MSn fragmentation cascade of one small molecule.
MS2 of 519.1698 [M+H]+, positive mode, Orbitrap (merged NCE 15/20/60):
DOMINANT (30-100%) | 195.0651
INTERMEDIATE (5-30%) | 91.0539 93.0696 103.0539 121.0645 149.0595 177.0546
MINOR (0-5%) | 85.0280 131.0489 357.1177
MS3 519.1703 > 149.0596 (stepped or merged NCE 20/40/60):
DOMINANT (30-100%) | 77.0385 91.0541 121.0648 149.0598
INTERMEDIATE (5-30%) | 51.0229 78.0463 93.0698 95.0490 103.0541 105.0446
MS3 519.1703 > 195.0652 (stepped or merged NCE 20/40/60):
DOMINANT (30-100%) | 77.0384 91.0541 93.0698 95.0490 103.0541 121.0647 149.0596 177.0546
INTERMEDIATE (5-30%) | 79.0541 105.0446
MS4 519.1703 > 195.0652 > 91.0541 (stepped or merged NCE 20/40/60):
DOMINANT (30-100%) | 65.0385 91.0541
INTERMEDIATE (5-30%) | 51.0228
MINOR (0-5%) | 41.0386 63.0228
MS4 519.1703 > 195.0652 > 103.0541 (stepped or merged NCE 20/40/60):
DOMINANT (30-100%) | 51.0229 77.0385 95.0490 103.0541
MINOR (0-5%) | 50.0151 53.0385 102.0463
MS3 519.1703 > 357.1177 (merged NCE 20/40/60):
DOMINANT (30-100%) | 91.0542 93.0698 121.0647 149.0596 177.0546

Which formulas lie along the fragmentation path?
C22H31O14+ -(C13H22O12)-> C9H9O2+
C22H31O14+ -(C12H20O10)-> C10H11O4+ -(C3H4O4)-> C7H7+
C22H31O14+ -(C12H20O10)-> C10H11O4+ -(C2H4O4)-> C8H7+
C22H31O14+ -(C6H10O5)-> C16H21O9+
FORMULA: C22H30O14
CLASS: Organooxygen compounds
NP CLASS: Terpenoids / Monoterpenoids
SMILES: C=CC1C2=CCOC(=O)C2=COC1OC1OC(COC2OC(CO)C(O)C(O)C2O)C(O)C(O)C1O
NAME: 6'-O-beta-D-Glucosylgentiopicroside
REPORTED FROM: Gentiana straminea, Gentiana macrophylla, among others
